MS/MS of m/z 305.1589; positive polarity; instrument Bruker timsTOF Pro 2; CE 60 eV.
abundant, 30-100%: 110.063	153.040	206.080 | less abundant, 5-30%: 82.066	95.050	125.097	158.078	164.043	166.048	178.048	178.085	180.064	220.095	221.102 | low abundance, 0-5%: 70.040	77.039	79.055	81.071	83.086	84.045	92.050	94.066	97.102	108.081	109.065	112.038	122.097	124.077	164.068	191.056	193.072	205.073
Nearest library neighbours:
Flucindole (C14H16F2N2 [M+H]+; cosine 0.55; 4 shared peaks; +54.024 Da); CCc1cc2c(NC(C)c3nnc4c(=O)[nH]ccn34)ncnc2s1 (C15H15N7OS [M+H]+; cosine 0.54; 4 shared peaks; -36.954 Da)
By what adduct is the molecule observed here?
[M+H]+
Elemental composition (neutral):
C13H19F3N4O
Annotated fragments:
221.102 C8H12F3N4+, 220.095 C10H13F3NO+, 178.085 C8H11F3N+, 164.043 C5H5F3N3+, 125.097 C8H13O+, 97.102 C7H13+, 95.050 C6H7O+, 82.066 C5H8N+
Structure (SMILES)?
CC1(C)C(C(=O)NCC(n2cncn2)C(F)(F)F)C1(C)C
